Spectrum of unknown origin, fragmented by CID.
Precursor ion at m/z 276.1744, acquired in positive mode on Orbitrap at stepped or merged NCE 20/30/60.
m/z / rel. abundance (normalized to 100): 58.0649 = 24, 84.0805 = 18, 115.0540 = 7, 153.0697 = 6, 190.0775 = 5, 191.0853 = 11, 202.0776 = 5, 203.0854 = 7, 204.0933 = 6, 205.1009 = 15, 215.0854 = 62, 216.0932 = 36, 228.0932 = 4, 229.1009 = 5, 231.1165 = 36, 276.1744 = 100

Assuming [M+H]+, subtracting the adduct gives 276.1744 - 1.0073 = 275.1671 Da for the neutral.
Within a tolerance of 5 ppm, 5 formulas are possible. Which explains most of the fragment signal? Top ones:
C12H22F5N -0.4 ppm, 59%
C10H19F2N7 +0.4 ppm, 66%
C20H21N -1.0 ppm, 72%
Record: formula C20H21N; mass accuracy -1.0 ppm; RDBE 11; chosen by fragment support.
Product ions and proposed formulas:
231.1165 C18H15+, loss of dimethylamine or ethylamine (C2H7N)
216.0932 C17H12+, loss of C3H10N
215.0854 C17H11+, loss of C3H11N
205.1009 C16H13+, loss of C4H9N
203.0854 C16H11+, loss of C4H11N
191.0853 C15H11+, loss of C5H11N
115.0540 C9H7+, loss of C11H15N
84.0805 C5H10N+, loss of C15H12
58.0649 C3H8N+, loss of C17H14; dimethyliminium
Structural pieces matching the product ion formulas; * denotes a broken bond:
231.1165 *CCC=C1c2ccccc2C=Cc2ccccc21
216.0932 *CC=C1c2ccccc2C=Cc2ccccc21
215.0854 *CC=C1c2ccccc2C=Cc2ccccc21
205.1009 *C=C1c2ccccc2C=Cc2ccccc21
Assigned: cyclobenzaprine / C20H21N / CN(C)CCC=C1c2ccccc2C=Cc2ccccc21
Assign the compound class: Dibenzocycloheptenes
